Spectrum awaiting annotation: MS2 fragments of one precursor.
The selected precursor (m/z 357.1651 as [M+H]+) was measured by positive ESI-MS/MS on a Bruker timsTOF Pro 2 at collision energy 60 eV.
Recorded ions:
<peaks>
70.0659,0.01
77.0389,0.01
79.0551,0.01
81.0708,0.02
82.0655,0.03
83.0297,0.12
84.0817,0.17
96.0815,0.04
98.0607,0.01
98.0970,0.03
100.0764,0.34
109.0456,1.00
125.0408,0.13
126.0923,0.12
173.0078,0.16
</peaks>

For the [M+H]+ case the neutral comes to 357.1651 - 1.0073 = 356.1578 Da.
formula_candidates=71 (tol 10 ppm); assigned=C17H25FN2O3S; error=+2.3 ppm; rdbe=6
With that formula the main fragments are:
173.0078 C7H6FO2S+, loss of C10H20N2O
126.0923 C7H12NO+, loss of C10H14FNO2S
109.0456 C7H6F+, loss of C10H20N2O3S; fluorobenzyl
100.0764 C5H10NO+, loss of C12H16FNO2S; methylene-morpholinium
84.0817 C5H10N+, loss of C12H16FNO3S; tetrahydropyridinium (piperidine type)
Proposed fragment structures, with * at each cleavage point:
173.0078 *S(=O)(=O)c1cccc(C)c1F
126.0923 *CC(*)CN1CCOCC1
109.0456 *c1cccc(C)c1F
100.0764 *CN1CCOCC1
Result: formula C17H25FN2O3S, SMILES Cc1cccc(S(=O)(=O)N2CCCCC2CN2CCOCC2)c1F
